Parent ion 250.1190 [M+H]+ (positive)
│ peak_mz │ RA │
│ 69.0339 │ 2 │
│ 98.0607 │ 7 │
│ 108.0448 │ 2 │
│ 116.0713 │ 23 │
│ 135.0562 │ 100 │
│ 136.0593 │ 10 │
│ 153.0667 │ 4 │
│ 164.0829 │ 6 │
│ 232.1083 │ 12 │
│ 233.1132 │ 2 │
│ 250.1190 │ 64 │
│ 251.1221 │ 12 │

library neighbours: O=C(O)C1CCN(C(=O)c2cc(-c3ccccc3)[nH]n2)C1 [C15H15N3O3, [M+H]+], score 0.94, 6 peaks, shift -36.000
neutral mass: 249.1113
candidate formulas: C12H15N3O3 (+1.5 ppm), C9H16FN3O4 (-3.1 ppm), C7H16ClN7O (+5.0 ppm), C12H18ClF2N (+8.6 ppm); 10 CHNOPSFCl formulas within 10 ppm
formula: C12H15N3O3
smiles: CCc1ncncc1C(=O)NCC1(C(=O)O)CC1
instrument: Bruker timsTOF Pro 2
collision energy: 20 eV
ccs: 159.6
